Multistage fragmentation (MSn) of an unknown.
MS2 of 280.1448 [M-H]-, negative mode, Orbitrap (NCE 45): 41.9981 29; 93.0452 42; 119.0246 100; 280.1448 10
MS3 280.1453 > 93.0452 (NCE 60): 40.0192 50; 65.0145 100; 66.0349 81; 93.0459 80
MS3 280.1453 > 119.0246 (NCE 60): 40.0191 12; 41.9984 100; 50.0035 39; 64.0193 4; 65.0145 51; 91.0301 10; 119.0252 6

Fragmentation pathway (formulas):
C17H18N3O- -(C12H13NO)-> C5H5N2-
C17H18N3O- -(C11H15N)-> C6H3N2O-
What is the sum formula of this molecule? C17H19N3O. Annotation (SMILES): O=C(Nc1ccncc1)N1CCC(Cc2ccccc2)C1.
